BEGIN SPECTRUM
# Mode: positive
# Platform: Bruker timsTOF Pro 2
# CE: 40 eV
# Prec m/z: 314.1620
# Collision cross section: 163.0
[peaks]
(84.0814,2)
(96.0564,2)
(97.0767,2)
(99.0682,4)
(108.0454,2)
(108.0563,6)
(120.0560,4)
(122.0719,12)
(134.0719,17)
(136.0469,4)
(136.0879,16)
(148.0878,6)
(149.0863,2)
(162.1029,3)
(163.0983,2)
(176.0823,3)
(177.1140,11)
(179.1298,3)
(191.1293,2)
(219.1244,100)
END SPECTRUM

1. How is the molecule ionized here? [M+H]+
2. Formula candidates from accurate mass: C13H20FN5O3 (-0.9 ppm), C16H19N5O2 (+2.7 ppm), C12H27NO6S (-3.8 ppm); 27 CHNOPSFCl formulas within 10 ppm
3. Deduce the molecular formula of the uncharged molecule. C16H19N5O2
4. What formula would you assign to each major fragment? 219.1244 C11H15N4O+, 177.1140 C9H13N4+, 136.0879 C7H10N3+, 134.0719 C7H8N3+, 122.0719 C6H8N3+
5. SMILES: O=C(COc1cccnc1)N1CCCN(c2cccnn2)CC1
6. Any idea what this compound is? 1-[4-(pyridazin-3-yl)-1,4-diazepan-1-yl]-2-(pyridin-3-yloxy)ethan-1-one
